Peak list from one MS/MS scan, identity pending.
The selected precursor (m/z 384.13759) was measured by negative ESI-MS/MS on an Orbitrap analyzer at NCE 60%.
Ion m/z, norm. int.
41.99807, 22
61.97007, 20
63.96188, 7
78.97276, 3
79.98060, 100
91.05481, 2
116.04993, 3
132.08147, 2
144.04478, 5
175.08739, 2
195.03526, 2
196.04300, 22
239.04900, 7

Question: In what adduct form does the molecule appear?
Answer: [M-H]-
Question: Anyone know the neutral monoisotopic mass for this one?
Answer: 385.1460
Question: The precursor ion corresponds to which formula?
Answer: C20H22N3O3S-
Question: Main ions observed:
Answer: 239.04900 C10H11N2O3S-; 196.04300 C9H10NO2S-; 79.98060 H2NO2S-; 61.97007 NOS-; 41.99807 CNO-
Question: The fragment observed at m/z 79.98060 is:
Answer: H2NO2S-
Question: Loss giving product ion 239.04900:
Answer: C10H11N
Question: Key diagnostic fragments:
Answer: 41.99807 = cyanate
Question: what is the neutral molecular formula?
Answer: C20H23N3O3S
Question: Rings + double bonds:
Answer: 11
Question: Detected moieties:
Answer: amide; tertiary amine; sulfonamide; benzene ring
Question: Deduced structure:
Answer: CN1Cc2ccccc2C(NC(=O)c2cc3c(c(S(N)(=O)=O)c2)CCC3)C1
